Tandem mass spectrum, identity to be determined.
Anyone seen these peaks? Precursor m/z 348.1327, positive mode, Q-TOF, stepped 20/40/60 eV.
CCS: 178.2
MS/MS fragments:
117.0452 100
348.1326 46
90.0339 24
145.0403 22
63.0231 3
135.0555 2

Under [M+H]+, neutral M equals 348.1327 - 1.0073 = 347.1254 Da.
Of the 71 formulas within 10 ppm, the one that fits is C18H16F3N3O (+2.5 ppm, RDBE 11).
Breaking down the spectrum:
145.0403 C8H5N2O+, loss of C10H12F3N
117.0452 C7H5N2+, loss of C11H12F3NO
90.0339 C6H4N+, loss of C12H13F3N2O
Candidate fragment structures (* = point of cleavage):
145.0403 *C(=O)c1ccc(C#N)c(C)n1
117.0452 *c1ccc(C#N)c(C)n1
90.0339 *c1ccc(*)c(C)n1
The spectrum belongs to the C18H16F3N3O compound Cc1cccc(N(CC(F)(F)F)C(=O)c2ccc(C#N)c(C)n2)c1C.
